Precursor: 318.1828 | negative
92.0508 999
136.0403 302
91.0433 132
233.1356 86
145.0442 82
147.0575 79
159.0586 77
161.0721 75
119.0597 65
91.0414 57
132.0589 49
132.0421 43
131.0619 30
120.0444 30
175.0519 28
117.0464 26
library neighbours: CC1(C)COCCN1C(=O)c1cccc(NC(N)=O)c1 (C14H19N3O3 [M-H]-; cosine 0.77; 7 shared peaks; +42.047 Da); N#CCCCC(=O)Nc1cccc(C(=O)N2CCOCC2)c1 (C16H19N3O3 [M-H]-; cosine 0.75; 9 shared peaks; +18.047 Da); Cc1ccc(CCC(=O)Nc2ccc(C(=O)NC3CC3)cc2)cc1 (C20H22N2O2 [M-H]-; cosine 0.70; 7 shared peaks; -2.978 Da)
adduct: [M-H]-
formula: C17H25N3O3
fragments: 161.0721 C9H9N2O-; 159.0586 C9H7N2O-; 147.0575 C8H7N2O-; 132.0589 C7H6N3-; 131.0619 C8H7N2-; 120.0444 C7H6NO-; 92.0508 C6H6N-; 91.0433 C6H5N-
rdbe: 7
smiles: CC(C)NC(=O)Nc1cccc(C(=O)N2CCOCC2(C)C)c1
instrument: Bruker timsTOF Pro 2
collision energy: 60 eV
ccs: 183.7
